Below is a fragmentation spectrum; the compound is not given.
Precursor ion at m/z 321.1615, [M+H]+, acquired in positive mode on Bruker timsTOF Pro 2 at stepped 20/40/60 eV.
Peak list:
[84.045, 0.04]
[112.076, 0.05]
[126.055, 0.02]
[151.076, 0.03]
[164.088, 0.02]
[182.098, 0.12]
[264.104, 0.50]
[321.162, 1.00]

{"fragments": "264.104 C14H15FNO3+; 182.098 C10H13FNO+; 112.076 C6H10NO+", "formula": "C17H21FN2O3", "groups": "amide; lactam; benzene ring; morpholine; aryl fluoride", "name": "1-ethyl-4-[2-(3-fluorophenyl)morpholine-4-carbonyl]pyrrolidin-2-one", "smiles": "c1cc(F)cc(C2CN(C(=O)C3CC(=O)N(CC)C3)CCO2)c1"}
